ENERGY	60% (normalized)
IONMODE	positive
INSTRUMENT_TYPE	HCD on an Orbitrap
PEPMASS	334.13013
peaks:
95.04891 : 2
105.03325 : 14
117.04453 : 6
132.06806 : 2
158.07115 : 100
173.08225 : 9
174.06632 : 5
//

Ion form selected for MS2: [M+H]+. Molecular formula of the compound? C18H15N5O2. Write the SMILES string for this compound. Cn1cnc2cc(-c3noc(CNC(=O)c4ccccc4)n3)ccc21. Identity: N-{[3-(1-METHYL-1H-1,3-BENZODIAZOL-5-YL)-1,2,4-OXADIAZOL-5-YL]METHYL}BENZAMIDE.
